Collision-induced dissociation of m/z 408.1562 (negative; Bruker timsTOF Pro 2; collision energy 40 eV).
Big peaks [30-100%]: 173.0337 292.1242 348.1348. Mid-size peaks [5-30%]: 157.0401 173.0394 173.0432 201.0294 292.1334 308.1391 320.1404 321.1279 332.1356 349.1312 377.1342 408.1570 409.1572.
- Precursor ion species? [M+HCOO]-
- Exact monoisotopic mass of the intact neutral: 363.1583
- Formula, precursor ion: C22H22N3O5-
- Peak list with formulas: 348.1348 C20H18N3O3-; 320.1404 C19H18N3O2-; 173.0337 C9H5N2O2-
- Fragment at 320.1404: C19H18N3O2-
- Which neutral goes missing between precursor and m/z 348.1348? C2H4O2
- Neutral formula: C21H21N3O3
- RDB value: 13
- Structural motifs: amide, lactam, methoxy, benzene ring, indole
- Title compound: 2-(5-methoxy-1H-indol-3-yl)-N-[2-(2-oxopyrrolidin-1-yl)phenyl]acetamide
- Structural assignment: COc1ccc2[nH]cc(CC(=O)Nc3ccccc3N3CCCC3=O)c2c1
